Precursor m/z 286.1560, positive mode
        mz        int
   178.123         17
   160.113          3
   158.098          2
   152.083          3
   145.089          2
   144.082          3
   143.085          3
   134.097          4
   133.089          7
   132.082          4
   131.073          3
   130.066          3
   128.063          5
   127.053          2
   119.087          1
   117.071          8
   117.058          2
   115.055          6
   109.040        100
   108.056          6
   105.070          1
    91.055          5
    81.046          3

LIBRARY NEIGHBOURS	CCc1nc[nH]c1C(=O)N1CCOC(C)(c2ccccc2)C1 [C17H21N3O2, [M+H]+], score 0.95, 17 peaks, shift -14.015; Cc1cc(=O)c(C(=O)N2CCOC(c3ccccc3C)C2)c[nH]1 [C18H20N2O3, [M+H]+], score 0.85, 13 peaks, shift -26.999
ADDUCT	[M+H]+
CANDIDATE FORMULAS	C15H24ClNO2 (-2.9 ppm), C16H19N3O2 (+3.5 ppm), C10H21F2N3O4 (-4.5 ppm), C8H24ClN7S (-5.3 ppm), C13H23ClF3N (+5.7 ppm); 20 CHNOPSFCl formulas within 10 ppm
FORMULA	C16H19N3O2
PRECURSOR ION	C16H20N3O2+
FRAGMENTS	178.123 C11H16NO+; 117.071 C9H9+; 109.040 C5H5N2O+
SMILES	Cc1[nH]cnc1C(=O)N1CCOC(C)(c2ccccc2)C1
INSTRUMENT	Bruker timsTOF Pro 2
COLLISION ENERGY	40 eV
CCS	165.3
